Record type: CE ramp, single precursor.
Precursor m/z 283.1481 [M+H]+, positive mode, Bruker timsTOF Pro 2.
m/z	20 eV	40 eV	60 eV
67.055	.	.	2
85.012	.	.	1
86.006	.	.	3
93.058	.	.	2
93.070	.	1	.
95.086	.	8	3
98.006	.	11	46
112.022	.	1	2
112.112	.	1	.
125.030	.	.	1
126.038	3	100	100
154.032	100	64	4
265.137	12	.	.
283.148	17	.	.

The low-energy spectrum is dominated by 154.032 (C7H8NOS+), the high-energy spectrum by 126.038 (C6H8NS+).
1. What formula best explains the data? C14H22N2O2S
2. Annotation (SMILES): O=C(CCCc1nccs1)NCC1CCCCC1O
